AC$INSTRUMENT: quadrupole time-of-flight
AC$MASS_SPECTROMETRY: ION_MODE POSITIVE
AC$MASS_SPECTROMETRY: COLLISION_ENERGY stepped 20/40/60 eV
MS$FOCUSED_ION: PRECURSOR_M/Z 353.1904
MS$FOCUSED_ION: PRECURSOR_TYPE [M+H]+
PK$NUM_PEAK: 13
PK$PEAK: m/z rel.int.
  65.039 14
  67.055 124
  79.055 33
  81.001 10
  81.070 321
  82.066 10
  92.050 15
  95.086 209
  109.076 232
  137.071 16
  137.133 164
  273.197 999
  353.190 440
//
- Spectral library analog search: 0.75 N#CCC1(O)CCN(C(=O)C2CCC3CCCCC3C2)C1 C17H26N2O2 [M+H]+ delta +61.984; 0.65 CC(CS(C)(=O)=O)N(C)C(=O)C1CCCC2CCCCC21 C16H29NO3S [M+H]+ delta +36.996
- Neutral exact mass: 352.1821
- Possible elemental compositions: C17H33ClO3S (-2.2 ppm), C18H28N2O3S (+3.0 ppm), C17H31Cl2FN2 (-4.9 ppm), C23H28OS (-8.4 ppm); 45 CHNOPSFCl formulas within 10 ppm
- Molecular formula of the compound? C18H28N2O3S
- Main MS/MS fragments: 273.197 C17H25N2O+; 137.133 C10H17+; 109.076 C6H9N2+; 95.086 C7H11+; 81.070 C6H9+; 79.055 C6H7+; 67.055 C5H7+
- Which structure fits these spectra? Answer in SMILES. C1CCC(c2noc(C3CCCC4CCCCC43)n2)(S(C)(=O)=O)C1
